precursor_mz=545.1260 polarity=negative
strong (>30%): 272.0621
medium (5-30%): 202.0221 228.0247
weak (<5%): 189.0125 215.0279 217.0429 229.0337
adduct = [2M-H]-
formula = C12H11N5OS
fragments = 272.0621 C12H10N5OS-
smiles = O=c1nc(C=Cc2cnnn2C)[nH]c2scc(C)c12
instrument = Bruker timsTOF Pro 2
collision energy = 60 eV
ccs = 236.4
